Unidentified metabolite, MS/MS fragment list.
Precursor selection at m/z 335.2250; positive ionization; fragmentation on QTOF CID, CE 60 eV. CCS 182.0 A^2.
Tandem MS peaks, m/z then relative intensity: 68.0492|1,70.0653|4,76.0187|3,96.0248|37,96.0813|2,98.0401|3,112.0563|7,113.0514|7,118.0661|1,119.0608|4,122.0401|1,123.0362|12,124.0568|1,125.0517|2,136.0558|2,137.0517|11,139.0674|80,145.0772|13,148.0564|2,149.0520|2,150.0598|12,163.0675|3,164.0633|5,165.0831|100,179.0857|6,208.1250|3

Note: [M+H]+ assumed; M = 335.2250 - 1.0073 = 334.2177 Da.
19 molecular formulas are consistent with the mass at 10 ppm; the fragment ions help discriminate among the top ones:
C18H27FN4O +2.5 ppm, 94%
C11H24F2N10 +7.1 ppm, 50%
C13H30N6O2S +7.9 ppm, 48%
Consensus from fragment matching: C18H27FN4O (+2.5 ppm error, RDBE 7).
Annotated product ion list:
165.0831 C9H10FN2+, loss of C9H18N2O
150.0598 C8H7FN2+, loss of C10H21N2O
139.0674 C7H8FN2+, loss of C11H20N2O
137.0517 C7H6FN2+, loss of C11H22N2O
123.0362 C6H4FN2+, loss of C12H24N2O
113.0514 C5H6FN2+, loss of C13H22N2O
96.0248 C5H3FN+, loss of C13H25N3O
We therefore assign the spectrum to CC(C(=O)N1CCCCCC1)N1CCN(c2ncccc2F)CC1, a compound of formula C18H27FN4O.
